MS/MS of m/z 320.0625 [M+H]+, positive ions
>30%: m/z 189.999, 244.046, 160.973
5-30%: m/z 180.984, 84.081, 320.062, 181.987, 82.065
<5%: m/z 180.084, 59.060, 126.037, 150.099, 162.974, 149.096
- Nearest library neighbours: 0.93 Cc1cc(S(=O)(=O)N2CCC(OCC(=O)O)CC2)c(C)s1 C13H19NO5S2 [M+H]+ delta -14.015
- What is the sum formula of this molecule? C12H17NO5S2
- Any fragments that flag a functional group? 84.081 = tetrahydropyridinium (piperidine type)
- SMILES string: Cc1ccsc1S(=O)(=O)N1CCC(OCC(=O)O)CC1
- Instrument: Orbitrap ID-X
- Energy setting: NCE 20
